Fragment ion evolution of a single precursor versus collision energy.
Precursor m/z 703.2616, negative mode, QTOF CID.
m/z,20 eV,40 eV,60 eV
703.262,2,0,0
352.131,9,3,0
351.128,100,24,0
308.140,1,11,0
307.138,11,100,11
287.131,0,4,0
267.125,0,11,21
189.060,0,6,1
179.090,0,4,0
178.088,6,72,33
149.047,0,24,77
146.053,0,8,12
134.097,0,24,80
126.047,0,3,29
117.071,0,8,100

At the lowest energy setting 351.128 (C16H17F2N4O3-) is the base peak; at the highest, 117.071 (C9H9-) is.
Q: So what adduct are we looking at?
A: [2M-H]-
Q: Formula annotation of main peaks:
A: 351.128 C16H17F2N4O3-, 267.125 C15H15N4O-, 178.088 C10H12NO2-, 149.047 C6H5N4O-, 146.053 C5H6F2N3-, 134.097 C9H12N-, 126.047 C5H5FN3-, 117.071 C9H9-
Q: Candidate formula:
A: C16H18F2N4O3
Q: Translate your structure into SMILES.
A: Cn1ncc(NC(=O)NCC(C)(C(=O)O)c2ccccc2)c1C(F)F
Q: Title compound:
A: 3-({[5-(difluoromethyl)-1-methyl-1H-pyrazol-4-yl]carbamoyl}amino)-2-methyl-2-phenylpropanoic acid
